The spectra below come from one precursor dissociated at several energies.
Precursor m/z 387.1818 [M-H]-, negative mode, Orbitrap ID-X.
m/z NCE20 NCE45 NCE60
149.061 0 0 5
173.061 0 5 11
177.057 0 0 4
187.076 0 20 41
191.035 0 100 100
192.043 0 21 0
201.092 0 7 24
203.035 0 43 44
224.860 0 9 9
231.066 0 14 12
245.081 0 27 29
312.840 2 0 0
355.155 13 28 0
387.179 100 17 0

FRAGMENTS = 355.155 C21H23O5-, 245.081 C14H13O4-, 231.066 C13H11O4-, 201.092 C13H13O2-, 192.043 C10H8O4-, 191.035 C10H7O4-, 187.076 C12H11O2-, 173.061 C11H9O2-
FORMULA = C22H28O6
SMILES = COc1c(C)c2c(c(O)c1CC=C(C)CCC=C(C)CCC(=O)O)C(=O)OC2
NAME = Mycophenolic acid IV
